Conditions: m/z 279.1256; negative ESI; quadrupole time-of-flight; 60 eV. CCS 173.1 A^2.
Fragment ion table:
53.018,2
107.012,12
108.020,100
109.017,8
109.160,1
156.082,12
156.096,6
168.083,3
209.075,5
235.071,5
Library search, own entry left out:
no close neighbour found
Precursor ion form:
[M-H]-
What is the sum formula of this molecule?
C16H16N4O
Determine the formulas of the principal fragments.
156.082 C11H10N-, 108.020 C4H2N3O-, 107.012 C4HN3O-
Q: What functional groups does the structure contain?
amide; benzene ring; pyridine; pyrazole
Compound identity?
2,7-dimethyl-N-(1-methyl-1H-pyrazol-4-yl)quinoline-3-carboxamide
What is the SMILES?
Cc1ccc2cc(C(=O)Nc3cnn(C)c3)c(C)nc2c1
